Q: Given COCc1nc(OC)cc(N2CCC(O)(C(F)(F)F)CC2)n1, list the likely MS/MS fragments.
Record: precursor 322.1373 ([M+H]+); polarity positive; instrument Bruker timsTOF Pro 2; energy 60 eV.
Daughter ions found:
+++ (> 30 %): 150.0533 [C6H7F3N+] | ++ (5–30 %): 168.0636 [C6H9F3NO+] 82.0298 204.0635 222.0747 130.0475 93.0458 180.0638
Ion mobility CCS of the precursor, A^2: 170.9
